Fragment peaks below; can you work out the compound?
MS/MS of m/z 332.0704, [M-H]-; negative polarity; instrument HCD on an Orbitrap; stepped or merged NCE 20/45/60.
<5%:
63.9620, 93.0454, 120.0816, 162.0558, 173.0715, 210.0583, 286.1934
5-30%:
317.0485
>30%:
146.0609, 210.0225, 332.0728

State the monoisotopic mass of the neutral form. 333.0783. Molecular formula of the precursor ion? C15H14N3O4S-. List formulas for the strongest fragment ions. 317.0485 C14H11N3O4S-, 210.0225 C9H8NO3S-, 146.0609 C9H8NO-. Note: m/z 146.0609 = C9H8NO-. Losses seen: CH3 (a methyl radical) to 317.0485. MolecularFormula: C15H15N3O4S. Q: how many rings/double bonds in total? 10. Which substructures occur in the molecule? lactam; methoxy; aniline nitrogen; sulfonamide; benzene ring; pyridine. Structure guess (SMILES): COc1ccc(NS(=O)(=O)c2ccc3c(c2)CC(=O)N3C)cn1.
